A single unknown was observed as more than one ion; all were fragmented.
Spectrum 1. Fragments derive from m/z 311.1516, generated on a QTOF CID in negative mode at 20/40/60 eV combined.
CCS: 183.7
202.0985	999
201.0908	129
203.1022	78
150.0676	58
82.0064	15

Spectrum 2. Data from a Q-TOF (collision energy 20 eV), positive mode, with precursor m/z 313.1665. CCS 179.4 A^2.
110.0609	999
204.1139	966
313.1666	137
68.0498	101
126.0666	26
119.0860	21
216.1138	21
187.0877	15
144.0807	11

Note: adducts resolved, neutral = 312.1589 from 311.1516 as [M-H]-, 312.1592 from 313.1665 as [M+H]+.
FORMULA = C17H20N4O2
FRAGMENTS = from the [M+H]+ precursor, 204.1139 C11H14N3O+, 110.0609 C6H8NO+, 68.0498 C4H6N+
SMILES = o1c(NCc2c(C)noc2C)nnc1C(CC)c1ccccc1
